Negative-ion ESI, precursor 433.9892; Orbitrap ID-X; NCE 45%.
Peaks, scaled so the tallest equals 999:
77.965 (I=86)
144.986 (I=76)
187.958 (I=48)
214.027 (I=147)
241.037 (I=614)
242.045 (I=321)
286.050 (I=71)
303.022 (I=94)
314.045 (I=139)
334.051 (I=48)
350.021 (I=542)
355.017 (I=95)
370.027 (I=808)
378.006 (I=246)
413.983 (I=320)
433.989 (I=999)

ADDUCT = [M-H]-
FORMULA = C19H11ClFNO6S
SMILES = O=c1c2c(O)cccc2oc2cc(NS(=O)(=O)c3cccc(Cl)c3F)cc(O)c12
NAME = PGAM1-IN-1
